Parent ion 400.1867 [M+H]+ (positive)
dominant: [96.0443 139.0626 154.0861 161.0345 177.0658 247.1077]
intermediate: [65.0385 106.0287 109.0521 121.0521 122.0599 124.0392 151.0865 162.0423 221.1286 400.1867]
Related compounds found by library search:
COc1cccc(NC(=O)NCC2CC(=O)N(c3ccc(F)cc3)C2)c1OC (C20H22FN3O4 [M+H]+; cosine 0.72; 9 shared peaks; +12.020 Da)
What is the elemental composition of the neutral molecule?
C21H25N3O5
Tentative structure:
COc1cccc(NC(=O)Nc2ccc3c(c2)N(C)C(=O)C(C)(C)CO3)c1OC
Which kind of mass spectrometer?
Orbitrap ID-X, MSn scans merged into one pseudo-MS2
Collision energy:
merged NCE 15/20/40/60
